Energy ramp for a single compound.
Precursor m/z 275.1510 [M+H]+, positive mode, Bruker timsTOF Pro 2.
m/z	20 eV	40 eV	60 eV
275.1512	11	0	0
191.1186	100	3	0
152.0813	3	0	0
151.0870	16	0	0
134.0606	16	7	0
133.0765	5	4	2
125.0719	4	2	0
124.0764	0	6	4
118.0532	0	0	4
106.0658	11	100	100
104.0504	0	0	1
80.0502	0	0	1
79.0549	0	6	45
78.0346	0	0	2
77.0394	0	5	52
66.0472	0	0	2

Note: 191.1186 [C11H15N2O+] is the top peak at low CE, replaced by 106.0658 [C7H8N+] once the energy is high.
1. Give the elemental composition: C14H18N4O2
2. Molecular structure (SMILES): C(C)(C)(NC(=O)c1cc(CC)ccn1)c1nc(C)no1
